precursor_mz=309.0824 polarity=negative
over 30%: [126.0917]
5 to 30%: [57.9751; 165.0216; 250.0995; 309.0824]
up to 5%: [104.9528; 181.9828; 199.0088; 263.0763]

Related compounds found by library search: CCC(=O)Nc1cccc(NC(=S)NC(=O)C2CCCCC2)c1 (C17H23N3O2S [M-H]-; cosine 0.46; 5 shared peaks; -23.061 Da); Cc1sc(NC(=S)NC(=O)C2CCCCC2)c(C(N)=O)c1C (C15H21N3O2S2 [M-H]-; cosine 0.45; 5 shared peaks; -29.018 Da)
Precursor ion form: [M-H]-
Theoretical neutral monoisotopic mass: 310.0907
Deduce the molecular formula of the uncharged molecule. C15H19ClN2OS
Product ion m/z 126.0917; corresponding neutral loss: C8H6ClNS
Inferred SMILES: Cc1ccc(NC(=S)NC(=O)C2CCCCC2)cc1Cl
Instrument: Orbitrap ID-X
Which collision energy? 20% (normalized)
